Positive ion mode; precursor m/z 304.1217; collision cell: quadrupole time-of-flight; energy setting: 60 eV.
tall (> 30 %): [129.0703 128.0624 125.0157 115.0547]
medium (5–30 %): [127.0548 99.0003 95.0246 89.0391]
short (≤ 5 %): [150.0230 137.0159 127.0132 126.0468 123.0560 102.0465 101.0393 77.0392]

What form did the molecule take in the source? [M+H]+. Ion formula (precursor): C16H19ClN3O+. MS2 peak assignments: 129.0703 C10H9+; 128.0624 C10H8+; 127.0548 C10H7+; 125.0157 C7H6Cl+; 115.0547 C9H7+; 102.0465 C8H6+; 95.0246 C4H3N2O+; 89.0391 C7H5+. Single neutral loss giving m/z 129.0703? C6H10ClN3O. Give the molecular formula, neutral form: C16H18ClN3O. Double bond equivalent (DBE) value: 9. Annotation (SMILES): CCn1cc(C(=O)NC2CC(c3ccccc3Cl)C2)cn1. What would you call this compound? 1-ethyl-N-[(1r,3r)-3-(2-chlorophenyl)cyclobutyl]-1H-pyrazole-4-carboxamide.
